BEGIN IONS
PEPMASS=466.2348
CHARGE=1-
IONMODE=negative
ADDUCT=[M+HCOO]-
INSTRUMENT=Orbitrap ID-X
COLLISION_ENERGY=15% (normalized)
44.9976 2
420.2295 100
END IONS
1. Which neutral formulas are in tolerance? C25H31N3O3 (+0.1 ppm), C17H32F5N3O3 (+0.5 ppm), C20H32ClN7O (+2.2 ppm), C20H31F4N3O2 (+3.2 ppm); 33 CHNOPSFCl formulas within 5 ppm
2. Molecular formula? C25H31N3O3
3. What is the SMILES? O=C(NCCc1ccccc1)c1ccc(NC(=O)N2CCC(C3CCOCC3)C2)cc1
